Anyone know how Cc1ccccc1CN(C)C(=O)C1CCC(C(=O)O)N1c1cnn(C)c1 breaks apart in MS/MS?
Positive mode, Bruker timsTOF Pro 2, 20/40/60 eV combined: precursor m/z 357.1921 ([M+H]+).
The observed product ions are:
Intense [over 30%]	105.0702	148.0874	194.0928
Moderate [5 to 30%]	108.0558	150.1024	166.0977	298.1559	311.1870	357.1926
Faint [up to 5%]	77.0387	80.0495	134.0716
